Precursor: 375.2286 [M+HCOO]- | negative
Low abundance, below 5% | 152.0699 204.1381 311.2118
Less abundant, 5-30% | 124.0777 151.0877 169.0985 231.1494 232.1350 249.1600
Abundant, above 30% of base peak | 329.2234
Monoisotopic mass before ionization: 330.2307. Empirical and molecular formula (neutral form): C20H30N2O2. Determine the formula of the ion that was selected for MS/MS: C21H31N2O4-. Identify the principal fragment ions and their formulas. 329.2234 C20H29N2O2-; 249.1600 C14H21N2O2-; 231.1494 C14H19N2O-; 169.0985 C8H13N2O2-; 151.0877 C8H11N2O-. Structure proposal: O=C(NC1CC=CCC1)C1CCCCC1C(=O)NC1CC=CCC1. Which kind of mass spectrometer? Bruker timsTOF Pro 2. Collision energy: stepped 20/40/60 eV. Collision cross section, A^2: 192.8.
